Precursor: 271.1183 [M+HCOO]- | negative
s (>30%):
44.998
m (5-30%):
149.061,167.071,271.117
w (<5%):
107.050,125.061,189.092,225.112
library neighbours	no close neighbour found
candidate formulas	C12H18O4 (-1.8 ppm), C7H19ClN4O2 (+2.0 ppm), C6H19N4O3P (+2.7 ppm); 5 CHNOPSFCl formulas within 5 ppm
formula	C12H18O4
neutral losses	CH2O2 (formic acid from the adduct) to 225.112
np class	Terpenoids; Meroterpenoids
smiles	CC(C)(O)C=CC1=CC(=O)C(C)(O)CC1O
name	acremine A
reported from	Myceliophthora lutea, Acremonium byssoides
instrument	Orbitrap ID-X, MSn scans merged into one pseudo-MS2
collision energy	merged NCE 15/20/40/60
